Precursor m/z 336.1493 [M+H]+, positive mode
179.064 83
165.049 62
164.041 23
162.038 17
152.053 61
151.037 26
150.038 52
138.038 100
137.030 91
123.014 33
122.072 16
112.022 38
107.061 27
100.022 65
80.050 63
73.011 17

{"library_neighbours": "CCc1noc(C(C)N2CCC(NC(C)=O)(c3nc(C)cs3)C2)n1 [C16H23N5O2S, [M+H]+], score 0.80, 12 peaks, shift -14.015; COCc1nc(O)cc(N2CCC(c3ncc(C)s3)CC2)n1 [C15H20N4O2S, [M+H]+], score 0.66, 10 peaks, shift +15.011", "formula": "C15H21N5O2S", "groups": "amide; tertiary amine; pyrrolidine; thiazole", "smiles": "CCc1nc(CN2CCC(NC(C)=O)(c3nc(C)cs3)C2)no1", "instrument": "Bruker timsTOF Pro 2", "collision_energy": "60 eV", "ccs": "179.5"}
